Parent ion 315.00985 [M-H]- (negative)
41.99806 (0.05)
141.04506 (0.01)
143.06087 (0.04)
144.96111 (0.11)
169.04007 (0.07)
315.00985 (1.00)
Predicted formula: C16H10Cl2N2O. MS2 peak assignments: 169.04007 C10H5N2O-, 144.96111 C6H3Cl2-, 143.06087 C9H7N2-, 41.99806 CNO-. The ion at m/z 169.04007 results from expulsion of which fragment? C6H4Cl2. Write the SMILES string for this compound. c1ccc2ncc(NC(=O)c3ccc(Cl)c(Cl)c3)cc2c1. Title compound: 3,4-dichloro-N-(quinolin-3-yl)benzamide. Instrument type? Orbitrap ID-X. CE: NCE 20/45/60 merged.
